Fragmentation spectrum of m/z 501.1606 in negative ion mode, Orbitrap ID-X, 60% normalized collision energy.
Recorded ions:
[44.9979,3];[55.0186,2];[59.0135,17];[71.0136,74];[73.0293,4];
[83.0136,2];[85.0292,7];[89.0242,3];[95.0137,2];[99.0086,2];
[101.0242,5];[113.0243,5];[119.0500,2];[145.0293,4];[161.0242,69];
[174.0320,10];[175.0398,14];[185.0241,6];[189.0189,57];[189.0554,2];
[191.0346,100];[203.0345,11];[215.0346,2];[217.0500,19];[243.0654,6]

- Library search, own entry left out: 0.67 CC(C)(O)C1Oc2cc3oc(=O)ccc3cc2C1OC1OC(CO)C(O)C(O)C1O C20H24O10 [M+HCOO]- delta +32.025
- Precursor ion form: [M+HCOO]-
- Candidate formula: C21H28O11
- PRECURSOR_FORMULA: C22H29O13-
- What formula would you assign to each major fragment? 217.0500 C12H9O4-, 175.0398 C10H7O3-, 161.0242 C9H5O3-, 71.0136 C3H3O2-, 59.0135 C2H3O2-
- What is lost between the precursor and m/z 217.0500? C10H20O9
- Characteristic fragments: 113.0243 = hexuronic-acid or hexose ring fragment; 59.0135 = acetate or sugar cross-ring ion
- Sum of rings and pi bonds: 8
- In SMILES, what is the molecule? COc1cc2oc(=O)ccc2cc1C(OC1OC(CO)C(O)C(O)C1O)C(O)C(C)(C)O
